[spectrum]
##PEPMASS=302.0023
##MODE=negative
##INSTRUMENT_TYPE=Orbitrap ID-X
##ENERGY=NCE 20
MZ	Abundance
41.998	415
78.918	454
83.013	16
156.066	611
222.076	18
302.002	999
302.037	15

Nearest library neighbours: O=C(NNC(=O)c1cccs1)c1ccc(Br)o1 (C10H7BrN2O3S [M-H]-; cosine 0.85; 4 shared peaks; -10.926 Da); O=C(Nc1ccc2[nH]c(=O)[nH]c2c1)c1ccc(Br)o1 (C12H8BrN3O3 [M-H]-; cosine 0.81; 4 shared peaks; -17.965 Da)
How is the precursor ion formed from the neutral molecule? [M-H]-
Mass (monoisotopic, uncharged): 303.0106
Proposed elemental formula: C11H14BrNO4
Peak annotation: 78.918 Br-; 41.998 CNO-
What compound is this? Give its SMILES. O=C(NCC1(O)CCOCC1)c1ccc(Br)o1
